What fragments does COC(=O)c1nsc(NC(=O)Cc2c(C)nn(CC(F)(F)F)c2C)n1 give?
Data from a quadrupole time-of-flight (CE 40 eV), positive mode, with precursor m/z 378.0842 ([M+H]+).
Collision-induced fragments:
# W, 0-5%
124.0375, 150.0530, 160.0186, 246.0860
# M, 5-30%
127.9919, 318.0638 [C11H11F3N5OS+]
# S, 30-100%
191.0799 [C8H10F3N2+], 219.0748 [C9H10F3N2O+]
Collision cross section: 187.6
